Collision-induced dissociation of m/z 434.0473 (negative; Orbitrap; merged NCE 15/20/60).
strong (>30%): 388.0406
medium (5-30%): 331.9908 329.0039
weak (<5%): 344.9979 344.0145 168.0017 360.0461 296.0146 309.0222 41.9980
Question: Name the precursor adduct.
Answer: [M+HCOO]-
Question: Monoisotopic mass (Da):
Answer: 389.0498
Question: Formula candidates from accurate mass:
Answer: C23H10F3NS (+1.3 ppm), C19H14Cl2FN3O (-1.8 ppm), C11H14F3N3O7S (-3.5 ppm); 93 CHNOPSFCl formulas within 5 ppm
Question: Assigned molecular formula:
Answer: C19H14Cl2FN3O
Question: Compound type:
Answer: Harmala alkaloids
Question: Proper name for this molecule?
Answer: Cipargamin
Question: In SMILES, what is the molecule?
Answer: CC1Cc2c([nH]c3cc(Cl)c(F)cc23)C2(N1)C(=O)Nc1ccc(Cl)cc12
